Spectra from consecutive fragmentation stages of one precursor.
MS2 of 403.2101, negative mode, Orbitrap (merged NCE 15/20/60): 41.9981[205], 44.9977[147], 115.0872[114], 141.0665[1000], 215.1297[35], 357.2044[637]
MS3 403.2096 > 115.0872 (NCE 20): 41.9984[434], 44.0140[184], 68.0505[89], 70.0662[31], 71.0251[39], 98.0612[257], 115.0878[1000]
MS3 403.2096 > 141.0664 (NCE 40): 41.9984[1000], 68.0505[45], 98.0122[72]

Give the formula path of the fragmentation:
C19H27N6O4- -(C14H16N4O3)-> C5H11N2O-
C19H27N6O4- -(C13H18N4O2)-> C6H9N2O2-
- What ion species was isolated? [M+HCOO]-
- Give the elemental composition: C18H26N6O2
- Connectivity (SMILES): C(CCC)(NC(=O)Nc1cnn(-c2cc(C)ccn2)c1CCC)C(N)=O
